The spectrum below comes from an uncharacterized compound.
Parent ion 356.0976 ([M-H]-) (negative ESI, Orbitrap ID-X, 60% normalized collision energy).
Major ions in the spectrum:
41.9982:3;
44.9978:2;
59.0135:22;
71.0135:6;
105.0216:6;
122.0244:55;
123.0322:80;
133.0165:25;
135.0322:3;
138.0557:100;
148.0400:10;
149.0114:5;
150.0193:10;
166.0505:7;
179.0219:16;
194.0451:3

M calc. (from [M-H]-): 356.0976 + 1.0073 = 357.1049 Da
Searched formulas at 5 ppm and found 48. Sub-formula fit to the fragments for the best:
C16H20FNO5S +0.7 ppm, 100%
C15H19NO9 -3.1 ppm, 100%
C11H15F4N5O4 -3.2 ppm, 100%
C19H19NO4S +3.9 ppm, 100%
C10H16N9O4P -3.9 ppm, 100%
Result: C15H19NO9 (-3.1 ppm, RDBE 7). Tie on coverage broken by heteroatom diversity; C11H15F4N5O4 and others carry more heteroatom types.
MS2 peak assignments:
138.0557 C7H8NO2-, loss of C8H10O7
133.0165 C7H3NO2-, loss of C8H15O7
123.0322 C6H5NO2-, loss of C9H13O7
122.0244 C6H4NO2-, loss of C9H14O7
59.0135 C2H3O2-, loss of C13H15NO7; acetate or sugar cross-ring ion
Fragment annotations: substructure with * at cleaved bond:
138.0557 *Nc1ccc(OC)cc1O*
Verdict: (2S,3R,4S,5S,6R)-2-[[(2R)-3-hydroxy-7-methoxy-2H-1,4-benzoxazin-2-yl]oxy]-6-(hydroxymethyl)oxane-3,4,5-triol, formula C15H19NO9, SMILES c12ccc(OC)cc1OC(OC1OC(CO)C(O)C(O)C1O)C(=O)N2.
Any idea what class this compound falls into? Organooxygen compounds / Carbohydrates and carbohydrate conjugates
